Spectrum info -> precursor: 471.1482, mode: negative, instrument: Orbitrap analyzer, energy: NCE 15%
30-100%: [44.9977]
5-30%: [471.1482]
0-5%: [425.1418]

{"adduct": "[M+HCOO]-", "candidate_formulas": "C12H27ClN10OS2 (+0.2 ppm), C24H26O5S (-0.2 ppm), C16H28ClFN4O4S (-0.9 ppm), C21H28Cl2F4 (-1.0 ppm), C13H22F3N8O3P (-1.1 ppm); 102 CHNOPSFCl formulas within 5 ppm", "formula": "C24H26O5S", "fragments": "425.1418 C24H25O5S-", "neutral_losses": "CH2O2 (formic acid from the adduct) to 425.1418", "groups": "alcohol; benzene ring; thiophene", "smiles": "Cc1ccc(C2OC(CO)C(O)C(O)C2O)cc1Cc1ccc(-c2ccccc2)s1"}
